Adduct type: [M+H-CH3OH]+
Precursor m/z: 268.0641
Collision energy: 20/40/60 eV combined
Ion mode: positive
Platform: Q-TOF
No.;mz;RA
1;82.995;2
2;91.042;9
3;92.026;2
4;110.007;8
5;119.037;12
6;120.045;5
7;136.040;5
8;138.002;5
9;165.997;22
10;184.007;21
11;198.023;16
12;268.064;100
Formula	C13H17NO5S
Smiles	COC(=O)c1ccc(NS(=O)(=O)CC2CCCO2)cc1
